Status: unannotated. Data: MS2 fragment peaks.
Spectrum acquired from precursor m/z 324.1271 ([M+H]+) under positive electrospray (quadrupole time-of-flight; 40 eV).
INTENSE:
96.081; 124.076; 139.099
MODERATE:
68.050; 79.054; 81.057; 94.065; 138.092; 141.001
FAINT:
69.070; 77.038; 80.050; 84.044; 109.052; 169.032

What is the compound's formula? C16H21NO4S
Assigned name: 5-tert-butyl-2-[(4-ethoxybenzenesulfonyl)methyl]-1,3-oxazole
Canonical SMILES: CCOc1ccc(S(=O)(=O)Cc2ncc(C(C)(C)C)o2)cc1
